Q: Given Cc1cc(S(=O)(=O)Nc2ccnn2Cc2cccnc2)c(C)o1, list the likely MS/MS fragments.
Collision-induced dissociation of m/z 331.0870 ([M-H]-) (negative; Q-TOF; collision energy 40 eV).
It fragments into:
173.0834	100	C9H9N4-
174.0676	82
81.0334	63	C5H5O-
95.0502	48	C6H7O-
331.0860	42	C15H15N4O3S-
159.0125	19	C6H7O3S-
132.0567	18
144.9955	17	C5H5O3S-
